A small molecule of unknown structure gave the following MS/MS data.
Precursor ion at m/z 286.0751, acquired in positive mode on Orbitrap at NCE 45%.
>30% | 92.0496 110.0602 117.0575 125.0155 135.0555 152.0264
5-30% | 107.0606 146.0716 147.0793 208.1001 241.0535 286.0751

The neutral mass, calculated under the [M+H]+ assumption, is 286.0751 - 1.0073 = 285.0678 Da.
Formula: C15H12ClN3O, +3.3 ppm, RDBE 11 (one of 16 candidates at 5 ppm).
My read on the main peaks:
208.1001 C14H12N2+, loss of CHClNO
152.0264 C8H7ClN+, loss of C7H6N2O
125.0155 C7H6Cl+, loss of C8H7N3O; chlorobenzyl
117.0575 C8H7N+, loss of C7H6ClN2O
92.0496 C6H6N+, loss of C9H7ClN2O
Which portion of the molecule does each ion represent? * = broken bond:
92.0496 *c1cccc(N)c1
The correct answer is SIRT7 inhibitor 97491, C15H12ClN3O, SMILES Nc1cccc(Nc2ncc(-c3ccc(Cl)cc3)o2)c1.
